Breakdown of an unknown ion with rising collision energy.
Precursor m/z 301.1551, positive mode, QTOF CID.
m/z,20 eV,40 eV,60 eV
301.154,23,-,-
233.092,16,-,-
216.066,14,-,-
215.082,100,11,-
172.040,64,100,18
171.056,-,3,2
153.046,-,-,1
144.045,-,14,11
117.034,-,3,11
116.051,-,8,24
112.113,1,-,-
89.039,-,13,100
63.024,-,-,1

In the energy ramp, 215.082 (C12H11N2O2+) starts as the base peak and 89.039 (C7H5+) ends as it.
Selected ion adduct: [M+H]+
Annotate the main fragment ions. 233.092 C12H13N2O3+; 216.066 C12H10NO3+; 215.082 C12H11N2O2+; 172.040 C10H6NO2+; 144.045 C9H6NO+; 117.034 C8H5O+; 116.051 C8H6N+; 89.039 C7H5+
Elemental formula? C17H20N2O3
Structure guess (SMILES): CCC1(C)COCCN1C(=O)c1ccc(-c2cnco2)cc1
